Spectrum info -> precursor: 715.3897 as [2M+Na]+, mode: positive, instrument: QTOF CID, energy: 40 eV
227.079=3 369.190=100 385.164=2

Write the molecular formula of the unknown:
C18H26N4O3
double_bond_equivalents:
8
Proposed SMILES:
CNC(=O)c1cccc(CCNC(=O)N2CCN3CCOCC3C2)c1
